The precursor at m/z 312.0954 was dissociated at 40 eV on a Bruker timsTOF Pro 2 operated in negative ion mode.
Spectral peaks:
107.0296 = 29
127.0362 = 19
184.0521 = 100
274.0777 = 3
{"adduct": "[M-H]-", "candidate_formulas": "C17H13F2N3O (0.0 ppm), C10H16N7O3P (-8.1 ppm), C12H19F3NO3P (-8.9 ppm); 48 CHNOPSFCl formulas within 10 ppm", "formula": "C17H13F2N3O", "precursor_ion": "C17H12F2N3O-", "fragments": "184.0521 C10H6N3O-; 127.0362 C7H5F2-; 107.0296 C7H4F-", "smiles": "Cc1cc(F)c(C(=O)Nc2ccccc2-c2ncc[nH]2)cc1F"}
